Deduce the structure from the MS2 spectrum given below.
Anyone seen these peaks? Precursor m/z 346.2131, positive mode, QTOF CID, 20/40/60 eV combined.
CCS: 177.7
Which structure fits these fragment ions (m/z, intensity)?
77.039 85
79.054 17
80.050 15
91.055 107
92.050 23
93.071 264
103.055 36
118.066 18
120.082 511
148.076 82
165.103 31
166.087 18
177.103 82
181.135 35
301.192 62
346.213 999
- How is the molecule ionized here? [M+H]+
- What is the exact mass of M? 345.2052
- Formula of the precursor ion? C19H28N3O3+
- Product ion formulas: 177.103 C10H13N2O+, 120.082 C8H10N+, 93.071 C7H9+, 91.055 C7H7+, 77.039 C6H5+
- Ion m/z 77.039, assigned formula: C6H5+
- Interpret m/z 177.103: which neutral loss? C9H15NO2
- Formula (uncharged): C19H27N3O3
- IHD? 8
- Anyone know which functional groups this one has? amide, pyridine, piperidine
- Substance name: (2R,5S)-5-{1-[6-(propan-2-yl)pyridine-2-carbonyl]piperidin-4-yl}oxolane-2-carboxamide
- Proposed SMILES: CC(C)c1cccc(C(=O)N2CCC(C3CCC(C(N)=O)O3)CC2)n1
